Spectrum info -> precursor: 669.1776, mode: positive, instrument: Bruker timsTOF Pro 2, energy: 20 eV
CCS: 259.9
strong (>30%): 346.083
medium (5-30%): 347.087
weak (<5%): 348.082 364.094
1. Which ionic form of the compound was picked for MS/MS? [2M+Na]+
2. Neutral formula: C14H17N3O4S
3. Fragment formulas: 346.083 C14H17N3NaO4S+
